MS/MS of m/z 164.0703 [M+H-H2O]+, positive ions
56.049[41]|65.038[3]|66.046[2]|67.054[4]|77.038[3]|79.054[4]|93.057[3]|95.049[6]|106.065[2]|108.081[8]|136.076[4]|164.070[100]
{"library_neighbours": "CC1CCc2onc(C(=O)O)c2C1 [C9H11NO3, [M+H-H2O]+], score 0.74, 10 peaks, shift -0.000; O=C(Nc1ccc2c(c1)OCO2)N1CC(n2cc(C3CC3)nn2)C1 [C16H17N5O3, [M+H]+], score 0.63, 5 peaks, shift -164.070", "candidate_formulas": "C7H13F2NS (-0.5 ppm), C9H11NO3 (-1.7 ppm), C4H12ClN5O (+3.0 ppm)", "formula": "C9H11NO3", "precursor_ion": "C9H10NO2+", "fragments": "136.076 C8H10NO+, 108.081 C7H10N+, 93.057 C6H7N+", "smiles": "Cc1cc(C)n(C)c(=O)c1C(=O)O", "instrument": "Orbitrap ID-X, MSn scans merged into one pseudo-MS2", "collision_energy": "merged NCE 15/20/40/45/60"}
